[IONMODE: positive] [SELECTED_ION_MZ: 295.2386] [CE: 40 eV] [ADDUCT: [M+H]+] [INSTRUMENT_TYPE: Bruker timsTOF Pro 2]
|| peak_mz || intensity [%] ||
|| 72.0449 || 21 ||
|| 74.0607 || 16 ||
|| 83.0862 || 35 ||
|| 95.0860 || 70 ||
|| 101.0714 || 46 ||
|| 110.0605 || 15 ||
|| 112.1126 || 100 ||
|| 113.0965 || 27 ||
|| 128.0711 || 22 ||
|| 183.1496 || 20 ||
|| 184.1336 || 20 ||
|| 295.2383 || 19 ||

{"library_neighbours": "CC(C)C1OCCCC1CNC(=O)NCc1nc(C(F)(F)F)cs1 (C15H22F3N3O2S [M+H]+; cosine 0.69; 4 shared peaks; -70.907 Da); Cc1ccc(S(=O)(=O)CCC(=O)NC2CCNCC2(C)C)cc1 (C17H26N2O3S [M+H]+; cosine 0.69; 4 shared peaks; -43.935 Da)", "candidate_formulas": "C10H30N8S (-0.3 ppm), C14H31FN2O3 (-1.9 ppm), C17H30N2O2 (+2.0 ppm), C10H27FN8O (+7.3 ppm); 5 CHNOPSFCl formulas within 10 ppm", "formula": "C17H30N2O2", "fragments": "112.1126 C7H14N+, 101.0714 C4H9N2O+, 95.0860 C7H11+", "groups": "amide; tertiary amine", "smiles": "CC1(C)CC(NC(=O)C2CN(C3CCCCC3)C2)CCO1"}
